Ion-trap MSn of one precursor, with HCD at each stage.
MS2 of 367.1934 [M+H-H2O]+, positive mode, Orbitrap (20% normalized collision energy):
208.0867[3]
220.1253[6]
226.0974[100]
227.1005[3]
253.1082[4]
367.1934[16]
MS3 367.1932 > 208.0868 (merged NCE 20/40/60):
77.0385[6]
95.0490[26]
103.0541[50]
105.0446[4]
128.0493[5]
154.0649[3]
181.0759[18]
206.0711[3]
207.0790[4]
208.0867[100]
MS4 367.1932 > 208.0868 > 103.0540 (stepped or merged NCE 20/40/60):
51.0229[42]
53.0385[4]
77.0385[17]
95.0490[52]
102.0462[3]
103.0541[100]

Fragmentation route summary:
C19H24BN4O3+ -(C6H14BNO3)-> C13H10N3+ -(C5H3N3)-> C8H7+
- What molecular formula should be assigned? C19H25BN4O4
- What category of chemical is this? Organic acids and derivatives > Carboxylic acids and derivatives > Amino acids, peptides, and analogues
- What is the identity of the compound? Bortezomib
- In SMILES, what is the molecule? CC(C)CC(NC(=O)C(Cc1ccccc1)NC(=O)c1cnccn1)B(O)O
